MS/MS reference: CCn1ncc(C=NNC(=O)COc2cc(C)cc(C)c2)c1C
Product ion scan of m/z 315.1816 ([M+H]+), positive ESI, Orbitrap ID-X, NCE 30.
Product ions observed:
strong (>30%): 165.1130 [C8H13N4+] 153.1130 [C7H13N4+]
medium (5-30%): 193.1081 [C9H13N4O+] 136.0865 [C7H10N3+] 160.0753 [C10H10NO+] 135.0798 [C9H11O+] 163.0863 [C9H11N2O+] 111.0912 [C6H11N2+] 138.1022 [C7H12N3+] 297.1709 [C17H21N4O+] 150.1021
